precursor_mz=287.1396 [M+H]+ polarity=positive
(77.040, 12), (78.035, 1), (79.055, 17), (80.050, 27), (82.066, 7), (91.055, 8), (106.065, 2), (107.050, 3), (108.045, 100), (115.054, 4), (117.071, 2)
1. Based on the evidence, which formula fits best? C16H18N2O3
2. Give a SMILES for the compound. CC(C(=O)O)C(NC(=O)c1cccn1C)c1ccccc1
3. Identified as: 2-methyl-3-[(1-methyl-1H-pyrrol-2-yl)formamido]-3-phenylpropanoic acid
4. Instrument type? Bruker timsTOF Pro 2
5. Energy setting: 60 eV
6. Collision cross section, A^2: 163.7
